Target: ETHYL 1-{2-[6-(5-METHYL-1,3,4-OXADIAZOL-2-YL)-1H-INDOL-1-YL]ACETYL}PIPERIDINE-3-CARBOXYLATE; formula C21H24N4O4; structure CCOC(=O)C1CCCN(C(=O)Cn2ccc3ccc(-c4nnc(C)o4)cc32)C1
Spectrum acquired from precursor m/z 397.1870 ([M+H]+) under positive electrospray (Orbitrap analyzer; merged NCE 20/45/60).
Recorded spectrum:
134.0600:3 143.0603:8 152.0705:3 171.0554:13 212.0820:100 240.0769:9 351.1447:8 397.1868:77
